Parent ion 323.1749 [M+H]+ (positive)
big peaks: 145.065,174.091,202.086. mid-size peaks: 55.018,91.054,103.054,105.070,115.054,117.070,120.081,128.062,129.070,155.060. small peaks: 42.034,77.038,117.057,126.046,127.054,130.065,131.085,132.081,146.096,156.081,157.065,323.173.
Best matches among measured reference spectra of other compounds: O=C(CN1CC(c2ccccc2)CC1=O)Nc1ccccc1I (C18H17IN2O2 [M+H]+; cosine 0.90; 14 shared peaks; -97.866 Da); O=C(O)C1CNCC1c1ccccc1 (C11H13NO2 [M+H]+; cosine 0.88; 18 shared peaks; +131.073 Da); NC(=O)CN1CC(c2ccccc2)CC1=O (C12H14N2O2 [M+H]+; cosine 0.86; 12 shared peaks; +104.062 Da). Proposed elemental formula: C20H22N2O2. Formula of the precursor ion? C20H23N2O2+. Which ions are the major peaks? 202.086 C12H12NO2+; 174.091 C11H12NO+; 145.065 C10H9O+. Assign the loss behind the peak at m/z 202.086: C8H11N. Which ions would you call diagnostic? 91.054 = benzyl/tropylium. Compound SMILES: c1(NC(=O)CN2CC(c3ccccc3)CC2=O)ccc(C)c(C)c1. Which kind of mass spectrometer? Orbitrap ID-X, MSn scans merged into one pseudo-MS2. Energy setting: stepped or merged NCE 15/20/40/60.
